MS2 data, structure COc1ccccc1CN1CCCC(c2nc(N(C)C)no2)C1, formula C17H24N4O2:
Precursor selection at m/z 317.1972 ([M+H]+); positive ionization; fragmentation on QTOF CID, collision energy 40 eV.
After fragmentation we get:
- Abundant (30-100%): 91.055 [C7H7+], 121.065 [C8H9O+]
- Less abundant (5-30%): 93.070 [C7H9+]
CCS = 180.6
